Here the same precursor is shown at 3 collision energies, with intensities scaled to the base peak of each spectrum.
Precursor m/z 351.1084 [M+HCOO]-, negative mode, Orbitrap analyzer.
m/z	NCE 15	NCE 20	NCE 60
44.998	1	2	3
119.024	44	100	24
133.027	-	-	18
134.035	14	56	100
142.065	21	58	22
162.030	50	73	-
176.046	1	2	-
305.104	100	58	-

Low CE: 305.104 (C17H13N4O2-) most intense. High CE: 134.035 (C6H4N3O-) most intense.
fragments	305.104 C17H13N4O2-; 162.030 C7H4N3O2-; 142.065 C10H8N-; 134.035 C6H4N3O-; 133.027 C6H3N3O-
formula	C17H14N4O2
smiles	O=c1ccc(-c2noc(CCc3c[nH]c4ccccc34)n2)c[nH]1
name	5-{5-[2-(1H-INDOL-3-YL)ETHYL]-1,2,4-OXADIAZOL-3-YL}-1,2-DIHYDROPYRIDIN-2-ONE
